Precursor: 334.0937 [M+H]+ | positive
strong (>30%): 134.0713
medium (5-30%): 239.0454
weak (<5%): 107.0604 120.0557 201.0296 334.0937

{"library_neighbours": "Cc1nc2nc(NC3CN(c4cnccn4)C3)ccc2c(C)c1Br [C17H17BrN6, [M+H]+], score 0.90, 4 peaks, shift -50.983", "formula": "C15H13F2N5S", "smiles": "CN(c1nc2c(F)cc(F)cc2s1)C1CN(c2cnccn2)C1", "instrument": "Orbitrap ID-X", "collision_energy": "NCE 30%"}
